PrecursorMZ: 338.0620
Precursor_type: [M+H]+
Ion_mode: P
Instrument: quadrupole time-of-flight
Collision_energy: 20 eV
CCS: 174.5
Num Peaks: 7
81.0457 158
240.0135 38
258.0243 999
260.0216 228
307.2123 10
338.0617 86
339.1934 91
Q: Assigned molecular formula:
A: C13H16BrN5O
Q: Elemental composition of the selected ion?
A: C13H17BrN5O+
Q: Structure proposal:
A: CC(C)c1ncc(Br)c(C(=O)N(C)Cc2c[nH]cn2)n1
